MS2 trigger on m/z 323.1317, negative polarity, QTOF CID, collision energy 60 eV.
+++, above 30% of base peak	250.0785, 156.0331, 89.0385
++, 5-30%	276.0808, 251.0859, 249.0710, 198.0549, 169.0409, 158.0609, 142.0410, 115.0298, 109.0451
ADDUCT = [M-H]-
NEUTRAL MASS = 324.1386
PRECURSOR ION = C18H16FN4O-
FORMULA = C18H17FN4O
SMILES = CCc1n[nH]c(-c2ccccc2NC(=O)c2ccc(C)c(F)c2)n1
NAME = N-[2-(3-ethyl-1H-1,2,4-triazol-5-yl)phenyl]-3-fluoro-4-methylbenzamide
